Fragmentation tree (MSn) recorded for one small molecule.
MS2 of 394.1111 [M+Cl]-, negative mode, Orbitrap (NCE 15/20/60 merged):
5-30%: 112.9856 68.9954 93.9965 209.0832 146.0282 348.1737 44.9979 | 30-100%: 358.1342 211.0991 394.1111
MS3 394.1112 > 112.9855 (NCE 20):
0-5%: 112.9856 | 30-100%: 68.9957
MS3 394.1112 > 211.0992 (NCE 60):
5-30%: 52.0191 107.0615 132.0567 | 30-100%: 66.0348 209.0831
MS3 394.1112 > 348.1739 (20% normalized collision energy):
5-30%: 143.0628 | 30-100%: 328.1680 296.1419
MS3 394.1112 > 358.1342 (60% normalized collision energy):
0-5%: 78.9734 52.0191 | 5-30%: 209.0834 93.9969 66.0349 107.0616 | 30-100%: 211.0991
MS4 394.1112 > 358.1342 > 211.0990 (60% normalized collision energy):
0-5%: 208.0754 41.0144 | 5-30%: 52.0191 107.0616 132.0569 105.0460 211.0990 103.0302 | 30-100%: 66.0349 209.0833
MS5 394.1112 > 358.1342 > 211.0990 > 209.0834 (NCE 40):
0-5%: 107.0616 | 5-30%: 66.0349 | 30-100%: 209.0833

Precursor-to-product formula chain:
C17H21ClN5O2S- -(C5H10ClNO2S)-> C12H11N4-
C17H21ClN5O2S- -(ClH)-> C17H20N5O2S- -(C5H9NO2S)-> C12H11N4- -(H2)-> C12H9N4-
- Which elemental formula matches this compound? C17H21N5O2S
- SMILES: C1C(Nc2nc(-c3cccnc3)nc3c2CCC3)CC1NS(C)(=O)=O
